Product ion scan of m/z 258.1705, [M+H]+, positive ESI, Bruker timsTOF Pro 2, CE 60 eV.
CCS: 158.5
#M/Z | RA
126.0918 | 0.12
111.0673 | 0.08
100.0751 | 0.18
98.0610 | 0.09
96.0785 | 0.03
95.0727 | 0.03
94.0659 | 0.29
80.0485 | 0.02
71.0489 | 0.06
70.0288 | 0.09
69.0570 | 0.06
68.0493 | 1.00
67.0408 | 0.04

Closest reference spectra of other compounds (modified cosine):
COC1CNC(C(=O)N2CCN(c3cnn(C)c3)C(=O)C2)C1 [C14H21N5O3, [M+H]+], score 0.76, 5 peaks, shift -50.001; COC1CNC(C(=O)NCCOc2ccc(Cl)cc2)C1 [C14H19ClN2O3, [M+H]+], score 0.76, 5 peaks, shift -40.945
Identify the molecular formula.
C13H23NO4
Annotated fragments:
100.0751 C5H10NO+; 94.0659 C6H8N+; 68.0493 C4H6N+
Suggested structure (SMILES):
COC1CN(C(=O)C(C)OCC2CC2)CC1OC
Library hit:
2-(cyclopropylmethoxy)-1-[(3R,4S)-3,4-dimethoxypyrrolidin-1-yl]propan-1-one
